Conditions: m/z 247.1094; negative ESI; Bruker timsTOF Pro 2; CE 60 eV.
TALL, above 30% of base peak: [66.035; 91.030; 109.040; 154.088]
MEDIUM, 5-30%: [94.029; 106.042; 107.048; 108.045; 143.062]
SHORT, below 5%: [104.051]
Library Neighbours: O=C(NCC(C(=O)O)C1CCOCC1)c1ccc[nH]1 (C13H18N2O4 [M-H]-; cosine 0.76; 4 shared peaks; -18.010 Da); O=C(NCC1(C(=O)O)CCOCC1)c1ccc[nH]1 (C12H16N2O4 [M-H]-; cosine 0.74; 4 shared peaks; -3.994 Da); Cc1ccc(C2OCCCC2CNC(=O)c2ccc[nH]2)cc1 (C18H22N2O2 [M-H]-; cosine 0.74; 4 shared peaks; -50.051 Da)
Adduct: [M-H]-
Neutral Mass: 248.1161
Candidate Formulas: C13H16N2O3 (+2.4 ppm), C8H17ClN6O (+5.8 ppm), C11H13FN6 (-7.6 ppm), C13H19ClF2 (+9.4 ppm); 11 CHNOPSFCl formulas within 10 ppm
Formula: C13H16N2O3
Fragments: 154.088 C8H12NO2-, 91.030 C5H3N2-, 66.035 C4H4N-
Smiles: O=C(O)C1CC12CCN(C(=O)c1ccc[nH]1)CC2
